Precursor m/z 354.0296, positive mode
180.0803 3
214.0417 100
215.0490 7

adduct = [M+H]+
candidate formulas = C16H13Cl2NO4 (+0.5 ppm), C20H7ClF3N (+1.2 ppm), C7H8F5N5O4S (+1.7 ppm), C14H9ClFN3O5 (+2.4 ppm), C8H11ClF3N3O7 (-4.1 ppm); 61 CHNOPSFCl formulas within 5 ppm
formula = C16H13Cl2NO4
fragments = 214.0417 C13H9ClN+
class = Halobenzenes
groups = carboxylic acid; ester; aniline nitrogen; benzene ring; aryl chloride
smiles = Clc1cccc(Cl)c1Nc1ccccc1CC(=O)OCC(=O)O
name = Aceclofenac
instrument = Orbitrap ID-X
collision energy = 60% (normalized)
